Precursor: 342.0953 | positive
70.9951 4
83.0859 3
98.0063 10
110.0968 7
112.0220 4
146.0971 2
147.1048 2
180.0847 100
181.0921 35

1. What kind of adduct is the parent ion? [M+H]+
2. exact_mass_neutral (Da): 341.0868
3. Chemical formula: C14H19N3O3S2
4. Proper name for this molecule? 3-{[(2-cyclohexyl-1,3-thiazol-4-yl)methanesulfonyl]methyl}-5-methyl-1,2,4-oxadiazole
5. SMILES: C(c1noc(C)n1)S(=O)(=O)Cc1csc(C2CCCCC2)n1
6. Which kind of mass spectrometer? Bruker timsTOF Pro 2
7. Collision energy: 40 eV
8. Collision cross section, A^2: 176.7
